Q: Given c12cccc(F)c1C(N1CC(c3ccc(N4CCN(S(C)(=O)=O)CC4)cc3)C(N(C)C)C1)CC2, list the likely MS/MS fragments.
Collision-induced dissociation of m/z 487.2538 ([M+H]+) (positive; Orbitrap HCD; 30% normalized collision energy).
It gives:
m/z (Th):
58.0648 72.0806 87.0912 135.0600 221.1448 229.1570 279.1163 308.1429 324.1750 353.2005 487.2532
Intensity:
0.04 0.02 0.05 0.61 0.05 0.06 0.03 1.00 0.03 0.15 0.04
annotation:
[C3H8N+] [C4H10N+] [C4H11N2+] [C9H8F+] [C13H18FN2+] - [C14H19N2O2S+] [C15H22N3O2S+] - [C17H29N4O2S+] [C26H36FN4O2S+]
